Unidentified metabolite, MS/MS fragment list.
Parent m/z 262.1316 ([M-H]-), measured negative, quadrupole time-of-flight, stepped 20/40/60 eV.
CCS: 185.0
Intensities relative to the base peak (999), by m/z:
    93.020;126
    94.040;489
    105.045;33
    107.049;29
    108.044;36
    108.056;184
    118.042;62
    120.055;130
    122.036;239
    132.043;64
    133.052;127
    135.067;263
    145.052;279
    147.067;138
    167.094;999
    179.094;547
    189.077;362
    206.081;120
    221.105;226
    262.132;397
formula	C12H17N5O2
smiles	C1(c2ncn[nH]2)CC(OC)CN1Cc1cc(C)no1
